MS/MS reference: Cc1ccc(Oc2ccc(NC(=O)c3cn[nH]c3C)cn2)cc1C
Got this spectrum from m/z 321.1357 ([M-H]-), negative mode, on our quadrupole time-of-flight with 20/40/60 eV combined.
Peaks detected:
strong (>30%): 81.0466 108.0333 321.1358
medium (5-30%): 213.1032
